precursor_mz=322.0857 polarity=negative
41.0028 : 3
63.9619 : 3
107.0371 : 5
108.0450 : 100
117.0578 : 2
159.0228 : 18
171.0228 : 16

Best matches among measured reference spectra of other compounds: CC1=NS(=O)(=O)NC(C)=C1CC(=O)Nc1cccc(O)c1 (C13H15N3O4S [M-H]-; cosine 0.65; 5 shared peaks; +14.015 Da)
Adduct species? [M-H]-
Neutral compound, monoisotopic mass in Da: 323.0940
Formula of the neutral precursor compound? C14H17N3O4S
Key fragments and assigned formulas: 171.0228 C6H7N2O2S-; 159.0228 C5H7N2O2S-; 108.0450 C6H6NO-; 107.0371 C6H5NO-; 63.9619 O2S-
Top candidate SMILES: CC1=NS(=O)(=O)NC(C)=C1CCC(=O)Nc1ccc(O)cc1
Instrument: Orbitrap ID-X
Collision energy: NCE 60%
